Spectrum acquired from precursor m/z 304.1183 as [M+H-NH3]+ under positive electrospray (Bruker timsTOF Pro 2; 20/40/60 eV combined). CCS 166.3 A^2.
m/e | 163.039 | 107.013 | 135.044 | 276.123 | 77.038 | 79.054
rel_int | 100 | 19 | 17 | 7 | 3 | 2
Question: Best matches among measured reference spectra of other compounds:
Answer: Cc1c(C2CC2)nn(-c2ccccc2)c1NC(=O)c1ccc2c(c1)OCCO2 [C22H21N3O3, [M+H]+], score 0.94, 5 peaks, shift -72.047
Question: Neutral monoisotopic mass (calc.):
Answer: 320.1372
Question: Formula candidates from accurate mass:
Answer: C7H22F2N8S2 (-0.4 ppm), C16H20N2O5 (+1.1 ppm), C14H25O6P (-4.1 ppm); 46 CHNOPSFCl formulas within 10 ppm
Question: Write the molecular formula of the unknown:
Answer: C16H20N2O5
Question: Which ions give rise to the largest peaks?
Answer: 276.123 C15H18NO4+; 163.039 C9H7O3+; 135.044 C8H7O2+; 107.013 C6H3O2+
Question: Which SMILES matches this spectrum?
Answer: O=C(N)C1(COC)CCCN1C(=O)c1ccc2c(c1)OCCO2
